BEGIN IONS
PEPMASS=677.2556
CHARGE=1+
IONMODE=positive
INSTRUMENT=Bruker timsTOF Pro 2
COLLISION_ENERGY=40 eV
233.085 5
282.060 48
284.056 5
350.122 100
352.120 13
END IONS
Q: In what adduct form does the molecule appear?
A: [2M+Na]+
Q: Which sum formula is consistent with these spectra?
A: C16H25NO2S2
Q: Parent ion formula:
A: C32H50N2NaO4S4+
Q: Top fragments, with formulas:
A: 350.122 C16H25NNaO2S2+, 282.060 C11H17NNaO2S2+
Q: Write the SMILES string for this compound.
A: CC(C)(C)C(NC(=O)CS(=O)C1CCCC1)c1cccs1
